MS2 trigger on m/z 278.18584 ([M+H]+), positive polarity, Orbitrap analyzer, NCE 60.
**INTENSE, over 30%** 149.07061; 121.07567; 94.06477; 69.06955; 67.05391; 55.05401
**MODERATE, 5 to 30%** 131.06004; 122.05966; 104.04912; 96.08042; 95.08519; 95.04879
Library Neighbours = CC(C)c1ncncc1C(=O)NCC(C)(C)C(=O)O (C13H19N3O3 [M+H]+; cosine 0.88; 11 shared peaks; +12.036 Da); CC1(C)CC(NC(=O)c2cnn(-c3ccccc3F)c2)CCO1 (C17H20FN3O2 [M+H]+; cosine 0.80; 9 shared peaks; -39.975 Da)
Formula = C15H23N3O2
Fragments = 149.07061 C8H9N2O+, 94.06477 C6H8N+, 67.05391 C5H7+
Smiles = CC(C)c1ncncc1C(=O)NC1CCOC(C)(C)C1
